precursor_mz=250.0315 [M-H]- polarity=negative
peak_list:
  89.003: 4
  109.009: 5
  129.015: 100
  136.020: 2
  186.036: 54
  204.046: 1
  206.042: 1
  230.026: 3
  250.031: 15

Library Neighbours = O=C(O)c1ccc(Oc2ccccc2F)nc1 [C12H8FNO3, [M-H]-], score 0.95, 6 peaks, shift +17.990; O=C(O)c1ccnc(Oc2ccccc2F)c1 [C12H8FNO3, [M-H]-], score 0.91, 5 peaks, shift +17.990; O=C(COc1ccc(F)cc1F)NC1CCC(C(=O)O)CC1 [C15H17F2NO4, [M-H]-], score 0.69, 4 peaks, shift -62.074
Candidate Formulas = C8H6FN7S (-0.7 ppm), C9H14ClNO3S (+1.9 ppm), C15H6FNO2 (+2.1 ppm), C12H7F2NO3 (-2.5 ppm), C7H13N3O3S2 (-4.2 ppm); 11 CHNOPSFCl formulas within 5 ppm
Formula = C12H7F2NO3
Smiles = O=C(O)c1ccnc(Oc2ccc(F)cc2F)c1
Instrument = Orbitrap ID-X
Collision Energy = stepped or merged NCE 15/20/30/60
